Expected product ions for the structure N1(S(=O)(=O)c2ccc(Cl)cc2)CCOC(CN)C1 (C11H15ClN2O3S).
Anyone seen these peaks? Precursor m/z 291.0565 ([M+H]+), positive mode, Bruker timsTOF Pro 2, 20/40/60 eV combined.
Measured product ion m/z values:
291.0571	999
274.0308	100
248.0147	486
218.0042	232
174.9625	120
139.0067	35
111.0006	412
75.0238	41
Collision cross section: 163.2
